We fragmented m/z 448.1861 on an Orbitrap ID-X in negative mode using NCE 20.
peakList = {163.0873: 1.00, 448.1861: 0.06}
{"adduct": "[M-H]-", "formula": "C23H26F3N3O3", "precursor_ion": "C23H25F3N3O3-", "smiles": "O=C(NCc1cc2c([nH]c1=O)CCC2)NC(c1cccc(C(F)(F)F)c1)C1CCOCC1"}
